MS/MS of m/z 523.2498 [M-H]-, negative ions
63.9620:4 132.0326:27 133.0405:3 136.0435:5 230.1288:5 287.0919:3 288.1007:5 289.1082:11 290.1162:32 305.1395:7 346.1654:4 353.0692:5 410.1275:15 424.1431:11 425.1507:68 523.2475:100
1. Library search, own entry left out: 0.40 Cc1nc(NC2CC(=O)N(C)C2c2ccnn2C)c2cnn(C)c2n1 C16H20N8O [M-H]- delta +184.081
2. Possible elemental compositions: C27H36N6O3S (+0.2 ppm), C21H41ClF4N4O2S (-0.8 ppm), C24H42F2N2O4S2 (+3.2 ppm), C26H41ClN4O3S (-3.3 ppm), C35H37FOS (+4.1 ppm); 150 CHNOPSFCl formulas within 5 ppm
3. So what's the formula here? C27H36N6O3S
4. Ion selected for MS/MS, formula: C27H35N6O3S-
5. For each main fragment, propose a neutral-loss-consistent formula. 136.0435 C4H10NO2S-, 63.9620 O2S-
6. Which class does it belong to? Benzenesulfonamides
7. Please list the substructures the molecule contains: tertiary amine, aniline nitrogen, sulfonamide, benzene ring, pyrrolidine, pyrimidine
8. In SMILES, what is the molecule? Cc1cnc(Nc2ccc(OCCN3CCCC3)cc2)nc1Nc1cccc(S(=O)(=O)NC(C)(C)C)c1
9. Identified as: Fedratinib
10. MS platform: Orbitrap ID-X, MSn scans merged into one pseudo-MS2
11. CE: NCE 20/40/45/60 merged
